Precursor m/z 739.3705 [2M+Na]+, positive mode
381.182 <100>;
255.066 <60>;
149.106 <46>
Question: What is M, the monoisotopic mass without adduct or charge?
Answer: 358.1917
Question: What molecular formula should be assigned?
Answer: C18H23FN6O
Question: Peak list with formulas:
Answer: 149.106 C7H14N2Na+
Question: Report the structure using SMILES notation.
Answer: CN1CC2CN(C(=O)NCc3ncn(Cc4cccc(F)c4)n3)CC2C1
Question: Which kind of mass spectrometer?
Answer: Bruker timsTOF Pro 2
Question: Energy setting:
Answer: 60 eV
Question: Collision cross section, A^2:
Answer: 262.8
